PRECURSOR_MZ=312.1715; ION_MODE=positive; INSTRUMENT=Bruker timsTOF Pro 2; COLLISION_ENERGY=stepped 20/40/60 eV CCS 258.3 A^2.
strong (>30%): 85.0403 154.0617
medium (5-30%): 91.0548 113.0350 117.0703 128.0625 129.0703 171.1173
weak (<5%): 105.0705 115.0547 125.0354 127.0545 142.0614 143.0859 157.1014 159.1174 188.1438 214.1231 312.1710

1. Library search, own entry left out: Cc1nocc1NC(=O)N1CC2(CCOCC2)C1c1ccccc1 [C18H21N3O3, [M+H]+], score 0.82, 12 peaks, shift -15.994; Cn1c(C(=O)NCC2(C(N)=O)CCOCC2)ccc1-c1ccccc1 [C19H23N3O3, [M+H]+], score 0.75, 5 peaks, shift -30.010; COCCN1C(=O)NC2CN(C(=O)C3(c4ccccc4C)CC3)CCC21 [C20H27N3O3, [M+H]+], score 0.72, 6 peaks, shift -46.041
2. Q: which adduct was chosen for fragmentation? [M+H]+
3. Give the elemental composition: C18H21N3O2
4. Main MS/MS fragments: 171.1173 C13H15+; 154.0617 C6H8N3O2+; 129.0703 C10H9+; 91.0548 C7H7+; 85.0403 C3H5N2O+
5. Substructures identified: urea, benzene ring
6. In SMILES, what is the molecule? Cc1nocc1NC(=O)N1CC2(CCCC2)C1c1ccccc1
